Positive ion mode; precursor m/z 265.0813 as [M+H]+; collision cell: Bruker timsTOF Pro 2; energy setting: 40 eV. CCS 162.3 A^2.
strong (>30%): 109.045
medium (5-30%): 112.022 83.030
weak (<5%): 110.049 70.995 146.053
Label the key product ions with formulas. 109.045 C7H6F+
Loss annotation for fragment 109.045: C6H8N2OS
Telltale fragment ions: 109.045 = fluorobenzyl
Give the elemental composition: C13H13FN2OS
Calculate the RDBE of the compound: 8
Assigned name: N-[(4-fluorophenyl)methyl]-2-(2-methyl-1,3-thiazol-4-yl)acetamide
Enter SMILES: Cc1nc(CC(=O)NCc2ccc(F)cc2)cs1
